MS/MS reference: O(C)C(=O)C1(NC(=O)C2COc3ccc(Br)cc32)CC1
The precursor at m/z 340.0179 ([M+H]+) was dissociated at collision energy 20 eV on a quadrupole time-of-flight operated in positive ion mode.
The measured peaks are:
84.0450/5 | 98.0607/3 | 116.0709/33 | 118.0415/12 | 126.0553/8 | 196.9598/73 | 201.0781/4 | 252.0021/3 | 279.9970/100 | 307.9919/87 |
340.0188/8
Collision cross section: 165.5
